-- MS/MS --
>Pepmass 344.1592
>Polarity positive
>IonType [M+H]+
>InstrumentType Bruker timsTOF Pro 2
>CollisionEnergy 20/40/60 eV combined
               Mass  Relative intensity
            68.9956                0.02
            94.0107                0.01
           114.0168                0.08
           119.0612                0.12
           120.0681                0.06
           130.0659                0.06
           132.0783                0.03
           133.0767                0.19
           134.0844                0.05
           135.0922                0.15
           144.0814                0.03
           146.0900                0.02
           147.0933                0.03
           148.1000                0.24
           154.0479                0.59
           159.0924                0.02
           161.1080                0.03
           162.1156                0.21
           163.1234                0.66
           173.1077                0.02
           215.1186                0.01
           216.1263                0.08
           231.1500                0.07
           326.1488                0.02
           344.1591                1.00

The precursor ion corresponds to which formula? C16H21F3N3O2+. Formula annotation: C16H20F3N3O2. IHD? 7. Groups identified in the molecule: amide; aniline nitrogen; benzene ring; trifluoromethyl. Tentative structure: CN1CCCN(C(=O)C(C)(C)NC(=O)C(F)(F)F)c2ccccc21.
